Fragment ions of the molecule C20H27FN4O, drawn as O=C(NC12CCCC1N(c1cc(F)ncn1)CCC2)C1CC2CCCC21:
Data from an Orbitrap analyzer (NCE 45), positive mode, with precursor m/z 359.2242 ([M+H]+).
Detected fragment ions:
67.0540, 106
72.0442, 24
79.0540, 146
93.0697, 24
95.0853, 999
107.0853, 178
114.0460, 64
124.1119, 59
125.0959, 42
126.0460, 95
140.1069, 35
192.0932, 28
220.1248, 695
237.1514, 421
238.1353, 73
246.1855, 32
